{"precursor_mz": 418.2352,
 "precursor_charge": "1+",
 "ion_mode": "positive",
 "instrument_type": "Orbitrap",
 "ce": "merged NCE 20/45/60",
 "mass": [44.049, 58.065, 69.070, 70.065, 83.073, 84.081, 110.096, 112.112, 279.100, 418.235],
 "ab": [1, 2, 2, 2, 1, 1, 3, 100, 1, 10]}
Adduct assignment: [M+H]+
Formula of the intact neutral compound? C23H27N7O
2D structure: CCOc1ccc2cc(-c3nn(CC4CCN(C)CC4)c4ncnc(N)c34)ccc2n1
